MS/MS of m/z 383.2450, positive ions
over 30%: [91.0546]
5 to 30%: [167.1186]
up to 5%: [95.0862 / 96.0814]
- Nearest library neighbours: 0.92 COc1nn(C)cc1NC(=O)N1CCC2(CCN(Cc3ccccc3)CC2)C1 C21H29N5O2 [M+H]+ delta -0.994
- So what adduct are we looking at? [M+H]+
- neutral_monoisotopic_mass: 382.2369
- Formulas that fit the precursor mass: C19H39FO2S2 (+0.5 ppm), C13H32FN8O2P (+1.9 ppm), C22H30N4O2 (+2.2 ppm); 43 CHNOPSFCl formulas within 10 ppm
- Determine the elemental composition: C22H30N4O2
- Elemental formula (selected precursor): C22H31N4O2+
- Structure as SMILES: c1ccc(CN2CCC3(CC2)CCN(C(=O)Nc2c(C)noc2CC)C3)cc1
- Name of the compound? 8-benzyl-N-(5-ethyl-3-methyl-1,2-oxazol-4-yl)-2,8-diazaspiro[4.5]decane-2-carboxamide
- Instrument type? Bruker timsTOF Pro 2
- Which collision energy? 60 eV
- CCS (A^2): 201.1
